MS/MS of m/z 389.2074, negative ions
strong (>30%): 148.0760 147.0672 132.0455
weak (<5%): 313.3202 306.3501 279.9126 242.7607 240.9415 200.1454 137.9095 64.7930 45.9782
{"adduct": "[M+HCOO]-", "formula": "C20H28N2O3", "fragments": "148.0760 C9H10NO-; 132.0455 C8H6NO-", "smiles": "CCOC1CC(NC(=O)Cc2ccc(NC(C)=O)cc2)C12CCCC2", "instrument": "Bruker timsTOF Pro 2", "collision_energy": "60 eV", "ccs": "273.7"}
